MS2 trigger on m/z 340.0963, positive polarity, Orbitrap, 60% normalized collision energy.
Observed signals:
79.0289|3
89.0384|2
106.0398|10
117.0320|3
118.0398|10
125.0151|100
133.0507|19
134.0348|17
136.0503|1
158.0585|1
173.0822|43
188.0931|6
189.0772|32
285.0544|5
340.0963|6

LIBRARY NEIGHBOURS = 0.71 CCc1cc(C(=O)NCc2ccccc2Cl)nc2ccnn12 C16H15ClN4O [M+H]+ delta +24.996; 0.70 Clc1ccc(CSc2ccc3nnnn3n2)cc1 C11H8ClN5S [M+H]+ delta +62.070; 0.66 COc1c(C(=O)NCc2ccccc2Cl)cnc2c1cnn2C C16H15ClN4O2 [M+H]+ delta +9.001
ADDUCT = [M+H]+
NEUTRAL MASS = 339.0887
FORMULA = C17H14ClN5O
FRAGMENTS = 188.0931 C9H10N5+; 125.0151 C7H6Cl+; 118.0398 C6H4N3+; 117.0320 C6H3N3+
DIAGNOSTIC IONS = 125.0151 = chlorobenzyl
NAME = 5-[(3-CHLOROPHENYL)METHYL]-3-{3-ETHYL-[1,2,4]TRIAZOLO[4,3-A]PYRIDIN-6-YL}-1,2,4-OXADIAZOLE
SMILES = c1c(Cl)cccc1Cc1nc(-c2ccc3nnc(CC)n3c2)no1
